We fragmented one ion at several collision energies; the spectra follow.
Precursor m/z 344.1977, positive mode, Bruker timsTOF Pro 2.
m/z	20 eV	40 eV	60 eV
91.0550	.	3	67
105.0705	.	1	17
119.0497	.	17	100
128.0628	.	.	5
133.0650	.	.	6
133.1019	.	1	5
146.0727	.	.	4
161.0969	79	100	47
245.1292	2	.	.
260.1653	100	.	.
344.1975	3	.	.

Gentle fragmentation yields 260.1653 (C16H22NO2+) as the main ion, while stronger fragmentation makes 119.0497 (C8H7O+) the main ion.
In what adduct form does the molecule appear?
[M+H]+
Fragment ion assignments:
260.1653 C16H22NO2+; 161.0969 C11H13O+; 119.0497 C8H7O+; 105.0705 C8H9+; 91.0550 C7H7+
What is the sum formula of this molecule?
C19H25N3O3
Structural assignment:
COC1CC(c2nnc(C)o2)N(Cc2cccc3c2OC(C)(C)C3)C1
